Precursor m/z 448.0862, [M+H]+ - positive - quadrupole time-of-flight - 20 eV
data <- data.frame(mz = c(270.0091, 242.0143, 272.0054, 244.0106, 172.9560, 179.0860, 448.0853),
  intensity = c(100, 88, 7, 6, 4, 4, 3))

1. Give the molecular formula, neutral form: C18H23Cl2N3O4S
2. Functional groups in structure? amide; sulfonamide; benzene ring; piperidine; pyrrolidine; aryl chloride
3. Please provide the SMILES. NS(=O)(=O)CC1CCCN(C(=O)C2CCCN2C(=O)c2cc(Cl)cc(Cl)c2)C1
4. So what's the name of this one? {1-[1-(3,5-dichlorobenzoyl)pyrrolidine-2-carbonyl]piperidin-3-yl}methanesulfonamide
